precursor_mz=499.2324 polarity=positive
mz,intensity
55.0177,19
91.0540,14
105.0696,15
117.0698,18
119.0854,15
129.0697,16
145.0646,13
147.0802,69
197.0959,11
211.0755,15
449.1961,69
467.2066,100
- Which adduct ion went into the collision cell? [M+H]+
- Which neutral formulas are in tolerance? C28H34O8 (-0.5 ppm), C24H33ClF6N2 (+3.0 ppm), C27H38ClF2O2P (-3.0 ppm), C22H30N10O2S (-4.6 ppm); 133 CHNOPSFCl formulas within 5 ppm
- Candidate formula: C28H34O8
- Annotate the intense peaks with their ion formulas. 467.2066 C27H31O7+; 449.1961 C27H29O6+; 147.0802 C10H11O+
- What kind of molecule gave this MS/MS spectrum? Lipids and lipid-like molecules > Prenol lipids > Triterpenoids
- Classification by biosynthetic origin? Terpenoids / Triterpenoids
- SMILES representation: COC(=O)CC1C2(C)C3=C(C)C(c4ccoc4)CC3OC2C(O)C2C(C)(C(=O)OC)C=CC(=O)C21C
- Compound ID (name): Deacetylnimbin
- Most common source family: Meliaceae
- Instrument: Orbitrap ID-X
- CE: stepped or merged NCE 15/20/60
